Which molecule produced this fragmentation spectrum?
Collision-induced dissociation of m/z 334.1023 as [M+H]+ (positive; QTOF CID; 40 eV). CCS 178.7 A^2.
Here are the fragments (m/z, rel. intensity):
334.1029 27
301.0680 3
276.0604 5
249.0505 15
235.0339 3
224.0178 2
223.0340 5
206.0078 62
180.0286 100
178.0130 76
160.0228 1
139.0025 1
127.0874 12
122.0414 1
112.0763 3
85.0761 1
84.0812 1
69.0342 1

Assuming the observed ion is [M+H]+, M is 334.1023 - 1.0073 = 333.0950 Da.
How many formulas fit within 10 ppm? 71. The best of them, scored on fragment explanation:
C16H16FN3O2S +0.9 ppm, 97%
C13H14F3N3O4 +4.2 ppm, 100%
C11H11N9O4 +4.9 ppm, 100%
C9H13F2N9OS +5.5 ppm, 100%
Candidates C16H16FN3O2S and C11H11N9O4 explain the spectrum equally; C16H16FN3O2S is correct (+0.9 ppm, RDBE 10).
Subformula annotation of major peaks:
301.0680 C15H12FN3OS+, loss of CH5O
276.0604 C13H11FN3OS+, loss of C3H6O
249.0505 C12H10FN2OS+, loss of C4H7NO
223.0340 C10H8FN2OS+, loss of C6H9NO
206.0078 C10H5FNOS+, loss of C6H12N2O
180.0286 C9H7FNS+, loss of C7H10N2O2
178.0130 C9H5FNS+, loss of C7H12N2O2
127.0874 C6H11N2O+, loss of C10H6FNOS
Hence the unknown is CC1(C)C(=O)NCCN1C(=O)c1cnc(-c2ccccc2F)s1, corresponding to C16H16FN3O2S.
